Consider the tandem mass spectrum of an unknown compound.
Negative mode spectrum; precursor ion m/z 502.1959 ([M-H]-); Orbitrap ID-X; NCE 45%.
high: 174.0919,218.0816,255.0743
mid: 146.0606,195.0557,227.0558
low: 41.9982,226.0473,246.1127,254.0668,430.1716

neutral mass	503.2032
precursor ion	C26H27F3N3O4-
fragments	218.0816 C12H12NO3-, 174.0919 C11H12NO-, 146.0606 C9H8NO-
diagnostic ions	41.9982 = cyanate
formula	C26H28F3N3O4
rdbe	13
groups	carboxylic acid, amide, benzene ring, pyrazole, trifluoromethyl
smiles	CCCC(Oc1cc(C)c(-n2cc(C(F)(F)F)cn2)c(C)c1)c1ccc(C(=O)NCCC(=O)O)cc1
name	glucagon receptor antagonists-4
